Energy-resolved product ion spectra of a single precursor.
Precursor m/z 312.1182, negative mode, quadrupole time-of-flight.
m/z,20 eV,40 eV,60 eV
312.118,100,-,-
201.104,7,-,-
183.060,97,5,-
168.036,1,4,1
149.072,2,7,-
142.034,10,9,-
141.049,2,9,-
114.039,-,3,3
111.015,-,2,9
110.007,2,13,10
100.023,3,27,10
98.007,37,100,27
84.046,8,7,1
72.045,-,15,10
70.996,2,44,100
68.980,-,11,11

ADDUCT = [M-H]-
FORMULA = C17H19N3OS
SMILES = Cc1ncsc1CN(C)C(=O)CCc1c[nH]c2ccccc12
